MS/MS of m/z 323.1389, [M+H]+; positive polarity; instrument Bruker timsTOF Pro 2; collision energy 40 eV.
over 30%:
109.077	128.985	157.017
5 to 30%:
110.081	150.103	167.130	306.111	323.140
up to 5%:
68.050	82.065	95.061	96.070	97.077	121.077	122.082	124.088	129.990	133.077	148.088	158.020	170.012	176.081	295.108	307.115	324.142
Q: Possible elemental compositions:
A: C14H19ClN6O (+2.3 ppm), C8H21ClF2N6O3 (-4.8 ppm), C11H22F4N2O2S (-6.8 ppm), C10H23N6O2PS (-7.6 ppm), C15H24ClFO4 (-9.6 ppm); 49 CHNOPSFCl formulas within 10 ppm
Q: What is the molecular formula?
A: C14H19ClN6O
Q: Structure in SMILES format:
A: CCn1ncc(Cl)c1C(=O)N1CC(N)C(c2cncn2C)C1
